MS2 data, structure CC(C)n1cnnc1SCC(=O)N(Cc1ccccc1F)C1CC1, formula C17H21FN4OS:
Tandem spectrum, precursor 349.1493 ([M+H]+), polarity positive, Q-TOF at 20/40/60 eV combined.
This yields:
83.030 2
109.045 36 C7H6F+
114.012 31 C3H4N3S+
142.007 48 C4H4N3OS+
166.103 3 C10H13FN+
184.055 100 C7H10N3OS+
349.150 23 C17H22FN4OS+
Collision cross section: 178.5
